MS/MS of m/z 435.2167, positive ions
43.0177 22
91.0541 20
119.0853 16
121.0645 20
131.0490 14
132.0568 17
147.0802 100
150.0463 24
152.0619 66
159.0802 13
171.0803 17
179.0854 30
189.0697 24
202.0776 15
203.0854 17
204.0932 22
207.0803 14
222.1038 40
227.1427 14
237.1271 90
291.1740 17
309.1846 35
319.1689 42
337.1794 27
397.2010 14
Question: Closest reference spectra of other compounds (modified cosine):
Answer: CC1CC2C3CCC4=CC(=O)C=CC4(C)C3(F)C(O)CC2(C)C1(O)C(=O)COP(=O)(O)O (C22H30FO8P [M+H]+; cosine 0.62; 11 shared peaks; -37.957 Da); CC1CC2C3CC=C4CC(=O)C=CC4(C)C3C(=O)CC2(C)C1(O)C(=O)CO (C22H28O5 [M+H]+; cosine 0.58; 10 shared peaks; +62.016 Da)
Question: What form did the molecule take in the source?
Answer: [M+H]+
Question: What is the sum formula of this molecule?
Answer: C24H31FO6
Question: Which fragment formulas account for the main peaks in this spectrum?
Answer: 319.1689 C22H23O2+; 237.1271 C17H17O+; 222.1038 C16H14O+; 152.0619 C12H8+; 147.0802 C10H11O+
Question: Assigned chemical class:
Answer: Lipids and lipid-like molecules > Steroids and steroid derivatives > Pregnane steroids
Question: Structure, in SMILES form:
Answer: CC(=O)OCC(=O)C1(O)C(C)CC2C3CCC4=CC(=O)C=CC4(C)C3(F)C(O)CC21C
Question: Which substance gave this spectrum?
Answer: Dexamethasone acetate
Question: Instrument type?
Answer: Orbitrap ID-X, MSn scans merged into one pseudo-MS2
Question: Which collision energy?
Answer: merged NCE 15/20/40/60
